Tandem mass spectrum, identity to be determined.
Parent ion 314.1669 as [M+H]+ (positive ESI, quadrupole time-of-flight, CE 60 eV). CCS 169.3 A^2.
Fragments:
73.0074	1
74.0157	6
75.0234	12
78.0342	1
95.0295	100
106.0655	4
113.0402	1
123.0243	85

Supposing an [M+H]+ ion, M works out to 314.1669 - 1.0073 = 313.1596 Da.
Of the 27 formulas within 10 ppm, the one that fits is C18H20FN3O (+1.9 ppm, RDBE 10).
Main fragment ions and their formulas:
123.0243 C7H4FO+, loss of C11H17N3
106.0655 C7H8N+, loss of C11H13FN2O
95.0295 C6H4F+, loss of C12H17N3O
75.0234 C6H3+, loss of C12H18FN3O
Assign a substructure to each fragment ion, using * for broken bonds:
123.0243 *C(=O)c1ccc(F)cc1
106.0655 *CCc1cccnc1
95.0295 *c1ccc(F)cc1
75.0234 *c1ccc(*)cc1
Note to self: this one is c1ccncc1CCN1CCN(C(=O)c2ccc(F)cc2)CC1, C18H20FN3O.
